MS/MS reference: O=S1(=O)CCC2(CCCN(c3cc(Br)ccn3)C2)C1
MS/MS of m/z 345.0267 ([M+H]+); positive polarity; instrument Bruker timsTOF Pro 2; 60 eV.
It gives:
81.070: 7 C6H9+
93.045: 19 C5H5N2+
119.060: 9 C7H7N2+
156.953: 8 C5H4BrN+
157.961: 12 C5H5BrN+
172.970: 24
173.108: 20 C11H13N2+
196.971: 14 C7H6BrN2+
197.979: 7 C7H7BrN2+
253.034: 100 C11H14BrN2+
